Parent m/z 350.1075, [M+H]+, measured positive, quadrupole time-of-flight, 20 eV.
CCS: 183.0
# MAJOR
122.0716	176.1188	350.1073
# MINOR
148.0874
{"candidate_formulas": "C17H17ClFN3O2 (+2.6 ppm), C10H19F3N3O5P (-3.5 ppm), C14H18ClF6N (-8.5 ppm), C10H16FN7O4S (+9.7 ppm); 84 CHNOPSFCl formulas within 10 ppm", "formula": "C17H17ClFN3O2", "fragments": "176.1188 C10H14N3+, 122.0716 C6H8N3+", "name": "4-chloro-2-fluoro-N-[2-(4-hydroxypiperidin-1-yl)pyridin-3-yl]benzamide", "smiles": "c1(C(=O)Nc2cccnc2N2CCC(O)CC2)ccc(Cl)cc1F"}
